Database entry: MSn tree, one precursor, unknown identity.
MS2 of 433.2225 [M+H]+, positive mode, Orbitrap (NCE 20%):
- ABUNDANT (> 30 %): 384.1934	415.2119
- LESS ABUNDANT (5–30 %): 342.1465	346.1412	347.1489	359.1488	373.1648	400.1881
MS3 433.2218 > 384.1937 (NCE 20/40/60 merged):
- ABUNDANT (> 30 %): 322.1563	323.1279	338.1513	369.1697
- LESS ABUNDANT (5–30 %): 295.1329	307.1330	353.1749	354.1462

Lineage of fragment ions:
C24H33O7+ -(CH5O2)-> C23H28O5+
Q: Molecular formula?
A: C24H32O7
Q: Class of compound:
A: Tannins / Hydrolyzable tannins
Q: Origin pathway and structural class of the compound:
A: Shikimates and Phenylpropanoids > Lignans
Q: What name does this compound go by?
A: Schisandrin
Q: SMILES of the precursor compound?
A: COc1cc2c(c(OC)c1OC)-c1c(cc(OC)c(OC)c1OC)CC(C)(O)C(C)C2
Q: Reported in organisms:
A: Schisandra chinensis, Schisandra rubriflora, among others
